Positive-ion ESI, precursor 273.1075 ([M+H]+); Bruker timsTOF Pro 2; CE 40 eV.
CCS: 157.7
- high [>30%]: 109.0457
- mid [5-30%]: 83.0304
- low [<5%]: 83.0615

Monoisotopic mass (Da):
272.0995
Formula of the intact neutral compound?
C12H17FN2O2S
Diagnostic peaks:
109.0457 = fluorobenzyl
Can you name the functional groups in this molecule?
tertiary amine, sulfonamide, benzene ring, piperazine, aryl fluoride
Output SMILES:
CS(=O)(=O)N1CCN(Cc2ccc(F)cc2)CC1
